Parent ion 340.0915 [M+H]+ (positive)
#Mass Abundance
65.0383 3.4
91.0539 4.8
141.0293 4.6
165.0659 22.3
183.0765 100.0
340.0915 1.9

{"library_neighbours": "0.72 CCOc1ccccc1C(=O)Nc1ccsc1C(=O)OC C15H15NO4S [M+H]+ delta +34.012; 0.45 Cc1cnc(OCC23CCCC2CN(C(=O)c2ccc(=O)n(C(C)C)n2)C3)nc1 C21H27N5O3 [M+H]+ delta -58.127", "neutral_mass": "339.0853", "formula": "C15H15F2N3O2S", "fragments": "165.0659 C8H9N2O2+", "smiles": "O=C(Nc1ccc(SC(F)F)cc1)c1cc2n(n1)CCCC2O", "instrument": "Orbitrap ID-X", "collision_energy": "NCE 20/30/60 merged"}
